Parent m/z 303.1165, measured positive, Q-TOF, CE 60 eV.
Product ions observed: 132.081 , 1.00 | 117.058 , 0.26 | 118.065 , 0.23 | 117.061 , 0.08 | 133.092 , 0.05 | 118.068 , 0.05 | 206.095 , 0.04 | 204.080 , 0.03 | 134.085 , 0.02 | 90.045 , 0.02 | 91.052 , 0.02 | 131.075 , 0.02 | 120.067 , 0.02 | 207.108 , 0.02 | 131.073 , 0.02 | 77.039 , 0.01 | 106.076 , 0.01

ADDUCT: [M+H]+
FORMULA: C16H18N2O2S
NAME: 2-[(6-methyl-2,3-dihydro-1H-indol-1-yl)methyl]benzene-1-sulfonamide
SMILES: Cc1ccc2c(c1)N(Cc1ccccc1S(N)(=O)=O)CC2
